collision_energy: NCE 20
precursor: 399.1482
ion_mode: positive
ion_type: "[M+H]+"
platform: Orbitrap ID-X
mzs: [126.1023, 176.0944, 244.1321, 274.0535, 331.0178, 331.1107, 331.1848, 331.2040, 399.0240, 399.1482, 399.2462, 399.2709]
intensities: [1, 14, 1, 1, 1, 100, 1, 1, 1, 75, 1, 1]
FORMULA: C20H22N4O3S
SMILES: Cc1ccc(S(=O)(=O)Nc2ccccc2C(=O)NCCCn2ccnc2)cc1
